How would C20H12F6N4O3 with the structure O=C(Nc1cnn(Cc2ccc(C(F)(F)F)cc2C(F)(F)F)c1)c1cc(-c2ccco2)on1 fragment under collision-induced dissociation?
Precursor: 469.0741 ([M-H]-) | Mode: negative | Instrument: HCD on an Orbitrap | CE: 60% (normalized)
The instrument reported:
134.024:63[C7H4NO2-] 90.035:6[C6H4N-] 78.034:2 67.019:9[C4H3O-] 65.998:100[C3NO-] 64.019:4[C4H2N-]
